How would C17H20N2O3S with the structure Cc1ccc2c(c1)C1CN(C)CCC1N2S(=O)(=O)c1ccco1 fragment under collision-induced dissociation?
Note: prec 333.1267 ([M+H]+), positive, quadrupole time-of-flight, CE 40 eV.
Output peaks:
major [over 30%]: 133.089 [C9H11N+]; 144.081 [C10H10N+]; 158.097 [C11H12N+]; 159.103; 172.112 [C12H14N+]; 187.124 [C12H15N2+]; 202.147 [C13H18N2+]
moderate [5 to 30%]: 171.104 [C12H13N+]
